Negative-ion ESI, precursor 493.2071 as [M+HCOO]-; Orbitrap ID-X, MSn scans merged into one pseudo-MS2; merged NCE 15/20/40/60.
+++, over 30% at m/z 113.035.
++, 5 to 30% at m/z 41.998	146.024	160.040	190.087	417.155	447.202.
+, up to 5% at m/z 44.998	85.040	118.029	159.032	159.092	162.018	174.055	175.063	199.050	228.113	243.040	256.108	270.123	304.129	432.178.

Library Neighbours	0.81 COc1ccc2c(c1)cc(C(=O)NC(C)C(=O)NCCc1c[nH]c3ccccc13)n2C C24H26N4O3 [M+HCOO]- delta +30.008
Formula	C25H28N4O4
Fragments	447.202 C25H27N4O4-; 417.155 C23H21N4O4-; 190.087 C11H12NO2-; 159.092 C10H11N2-; 113.035 C4H5N2O2-; 41.998 CNO-
Diagnostic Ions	41.998 = cyanate
Groups	amide; methoxy; benzene ring; indole
Smiles	COc1ccc(OC)c2c1cc(C(=O)NC(C)C(=O)NCCc1c[nH]c3ccccc13)n2C
